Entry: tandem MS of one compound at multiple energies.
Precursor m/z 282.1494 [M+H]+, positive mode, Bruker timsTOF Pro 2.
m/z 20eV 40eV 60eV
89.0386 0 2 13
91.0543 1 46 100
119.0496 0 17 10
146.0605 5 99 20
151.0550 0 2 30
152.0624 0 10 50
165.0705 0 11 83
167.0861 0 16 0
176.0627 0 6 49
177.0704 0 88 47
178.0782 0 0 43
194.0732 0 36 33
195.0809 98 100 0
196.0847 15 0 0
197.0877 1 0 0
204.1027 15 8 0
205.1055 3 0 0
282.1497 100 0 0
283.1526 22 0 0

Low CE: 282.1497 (C18H20NO2+) most intense. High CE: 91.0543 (C7H7+) most intense.
Major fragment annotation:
204.1027 C12H14NO2+, 195.0809 C14H11O+, 194.0732 C14H10O+, 178.0782 C14H10+, 177.0704 C14H9+, 176.0627 C14H8+, 167.0861 C13H11+, 165.0705 C13H9+
What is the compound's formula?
C18H19NO2
Report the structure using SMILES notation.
O=C(c1ccccc1Cc1ccccc1)N1CC(CO)C1
